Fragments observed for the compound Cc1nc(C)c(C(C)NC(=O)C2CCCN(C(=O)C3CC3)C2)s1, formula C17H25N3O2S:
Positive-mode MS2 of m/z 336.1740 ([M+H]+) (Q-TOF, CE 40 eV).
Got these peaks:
140.0534:100
99.0267:16
152.1072:6
142.0503:6
84.0809:6
112.0761:6
180.1024:5
86.0598:5
147.0686:3
129.1029:3
Collision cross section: 172.5
